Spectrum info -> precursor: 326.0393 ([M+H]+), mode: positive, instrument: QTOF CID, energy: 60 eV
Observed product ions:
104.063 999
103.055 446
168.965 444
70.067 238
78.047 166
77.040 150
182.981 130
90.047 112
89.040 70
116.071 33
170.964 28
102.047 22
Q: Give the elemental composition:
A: C14H16BrNO3
Q: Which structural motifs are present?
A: carboxylic acid, amide, benzene ring, pyrrolidine, aryl bromide
Q: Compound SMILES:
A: N1(C(=O)CCc2ccccc2Br)CCCC1C(=O)O
